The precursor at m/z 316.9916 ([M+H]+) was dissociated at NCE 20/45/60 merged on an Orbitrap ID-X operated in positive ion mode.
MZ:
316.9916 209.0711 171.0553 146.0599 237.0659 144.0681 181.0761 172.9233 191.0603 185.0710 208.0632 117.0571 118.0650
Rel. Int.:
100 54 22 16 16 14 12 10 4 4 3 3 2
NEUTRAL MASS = 315.9847
FORMULA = C14H9BrN2O2
FRAGMENTS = 237.0659 C14H9N2O2+; 209.0711 C13H9N2O+; 172.9233 C5H2BrO2+; 171.0553 C10H7N2O+; 144.0681 C9H8N2+
SMILES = O=C(Nc1cccc2ncccc12)c1ccc(Br)o1
NAME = 5-bromo-N-(5-quinolinyl)-2-furamide
